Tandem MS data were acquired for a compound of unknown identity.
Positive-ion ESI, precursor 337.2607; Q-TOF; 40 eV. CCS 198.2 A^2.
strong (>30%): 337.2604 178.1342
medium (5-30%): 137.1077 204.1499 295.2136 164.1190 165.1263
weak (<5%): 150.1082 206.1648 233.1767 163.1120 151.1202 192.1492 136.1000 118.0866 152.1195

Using [M+H]+, the arithmetic 337.2607 - 1.0073 gives 336.2534 Da for M.
Note: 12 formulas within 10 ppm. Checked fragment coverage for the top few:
C18H32N4O2 +2.7 ppm, 89%
C13H33ClN8 +5.2 ppm, 7%
C11H29FN10O +7.3 ppm, 18%
C13H30F2N8 -8.1 ppm, 5%
C23H32N2 -9.3 ppm, 13%
Taking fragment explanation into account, C18H32N4O2 ranks highest (+2.7 ppm; RDBE 5).
Taking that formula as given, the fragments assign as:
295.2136 C15H27N4O2+, loss of propene (C3H6)
204.1499 C12H18N3+, loss of C6H15NO2
178.1342 C10H16N3+, loss of C8H17NO2
164.1190 C9H14N3+, loss of C9H19NO2
137.1077 C8H13N2+, loss of C10H20N2O2
Assign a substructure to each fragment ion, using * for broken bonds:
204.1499 *CCN(CC*)c1cc(C)nc(C(C)C)n1
137.1077 *c1cc(C)nc(C(C)C)n1
The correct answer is 1-{4-[6-methyl-2-(propan-2-yl)pyrimidin-4-yl]piperazin-1-yl}-3-(propan-2-yloxy)propan-2-ol, C18H32N4O2, SMILES O(CC(O)CN1CCN(c2cc(C)nc(C(C)C)n2)CC1)C(C)C.
